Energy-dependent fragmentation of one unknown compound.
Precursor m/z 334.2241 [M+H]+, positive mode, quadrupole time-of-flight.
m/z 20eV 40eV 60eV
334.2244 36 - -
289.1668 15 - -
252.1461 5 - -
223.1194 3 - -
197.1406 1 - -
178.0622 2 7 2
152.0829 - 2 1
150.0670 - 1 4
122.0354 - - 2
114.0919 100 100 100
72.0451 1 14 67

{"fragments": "289.1668 C15H21N4O2+, 114.0919 C6H12NO+, 72.0451 C3H6NO+", "formula": "C17H27N5O2", "smiles": "CN(C)C(=O)CCCn1ccc(NC(=O)N2CC3C(C2)C3(C)C)n1"}
